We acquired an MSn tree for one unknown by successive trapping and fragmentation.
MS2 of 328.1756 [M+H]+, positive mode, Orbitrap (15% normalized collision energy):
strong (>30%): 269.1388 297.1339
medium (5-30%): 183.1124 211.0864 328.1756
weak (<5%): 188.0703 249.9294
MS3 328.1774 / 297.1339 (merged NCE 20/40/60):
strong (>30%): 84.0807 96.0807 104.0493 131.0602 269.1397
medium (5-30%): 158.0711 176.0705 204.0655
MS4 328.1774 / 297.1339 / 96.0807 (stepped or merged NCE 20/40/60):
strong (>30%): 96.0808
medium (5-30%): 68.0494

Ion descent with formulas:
C17H22N5O2+, minus CH5N gives C16H17N4O2+, minus C10H7N3O2 gives C6H10N+
formula: C17H21N5O2
smiles: CNC(=O)C1CCCCN1C(=O)Cn1cnc(-c2ccccc2)n1
